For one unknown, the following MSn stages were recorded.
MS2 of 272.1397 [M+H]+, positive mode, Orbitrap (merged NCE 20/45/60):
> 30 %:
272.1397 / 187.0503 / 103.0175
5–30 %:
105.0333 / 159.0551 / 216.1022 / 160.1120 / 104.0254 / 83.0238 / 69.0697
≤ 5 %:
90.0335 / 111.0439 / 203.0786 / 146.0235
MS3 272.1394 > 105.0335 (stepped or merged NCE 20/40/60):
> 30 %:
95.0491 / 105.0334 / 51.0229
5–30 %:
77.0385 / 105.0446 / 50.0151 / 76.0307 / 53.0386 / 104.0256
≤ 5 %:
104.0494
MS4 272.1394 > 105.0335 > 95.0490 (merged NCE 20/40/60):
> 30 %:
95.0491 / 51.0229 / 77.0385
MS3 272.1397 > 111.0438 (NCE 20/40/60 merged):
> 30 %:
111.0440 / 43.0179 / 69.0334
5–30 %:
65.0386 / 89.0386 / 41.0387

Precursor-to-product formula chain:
C15H18N3O2+ -(C8H13N3O)-> C7H5O+
Which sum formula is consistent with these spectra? C15H17N3O2. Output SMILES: Cc1noc(-c2ccc(C(=O)N3CCCCC3)cc2)n1.
